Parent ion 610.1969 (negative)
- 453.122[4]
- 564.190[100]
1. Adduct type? [M+HCOO]-
2. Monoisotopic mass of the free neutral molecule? 565.1993
3. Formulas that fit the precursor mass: C21H34ClF2N9OS2 (+0.5 ppm), C31H28ClN7O2 (-1.1 ppm), C17H34ClF2N9O6S (-4.0 ppm); 258 CHNOPSFCl formulas within 5 ppm
4. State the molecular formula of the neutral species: C31H28ClN7O2
5. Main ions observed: 564.190 C31H27ClN7O2-; 453.122 C25H18ClN6O-
6. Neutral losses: CH2O2 (formic acid from the adduct) to 564.190
7. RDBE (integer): 21
8. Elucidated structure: CN(C)CC=CC(=O)Nc1ccc(C(=O)Nc2cccc(Nc3ncc(Cl)c(-c4c[nH]c5ccccc45)n3)c2)cc1
9. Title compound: THZ1
10. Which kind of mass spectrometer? Orbitrap ID-X
11. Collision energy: NCE 20
